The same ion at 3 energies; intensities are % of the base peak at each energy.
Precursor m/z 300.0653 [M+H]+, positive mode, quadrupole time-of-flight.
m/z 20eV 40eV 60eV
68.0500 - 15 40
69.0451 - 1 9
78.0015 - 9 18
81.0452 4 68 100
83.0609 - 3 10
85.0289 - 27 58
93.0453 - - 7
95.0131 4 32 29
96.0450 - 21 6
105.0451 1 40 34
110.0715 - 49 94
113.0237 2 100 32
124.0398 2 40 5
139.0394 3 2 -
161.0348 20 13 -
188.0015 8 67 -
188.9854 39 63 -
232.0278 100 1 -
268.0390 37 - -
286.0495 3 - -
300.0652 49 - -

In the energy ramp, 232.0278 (C8H10NO5S+) starts as the base peak and 81.0452 (C4H5N2+) ends as it.
What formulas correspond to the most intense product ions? 268.0390 C10H10N3O4S+, 232.0278 C8H10NO5S+, 188.9854 C6H5O5S+, 188.0015 C6H6NO4S+, 113.0237 C5H5O3+, 110.0715 C5H8N3+, 95.0131 C5H3O2+, 85.0289 C4H5O2+. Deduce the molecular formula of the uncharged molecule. C11H13N3O5S. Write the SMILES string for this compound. COC(=O)c1ccc(S(=O)(=O)N(C)Cc2cn[nH]c2)o1.
